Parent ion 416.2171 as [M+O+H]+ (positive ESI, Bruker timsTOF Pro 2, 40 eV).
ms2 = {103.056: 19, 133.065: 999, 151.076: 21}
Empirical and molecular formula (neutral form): C22H29N3O4
Which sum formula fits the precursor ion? C22H30N3O5+
Which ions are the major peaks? 133.065 C9H9O+
Compute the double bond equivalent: 10
Which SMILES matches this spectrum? CCOC1(c2nc(C3CCCO3)no2)CCN(Cc2ccc3c(c2)CCO3)CC1
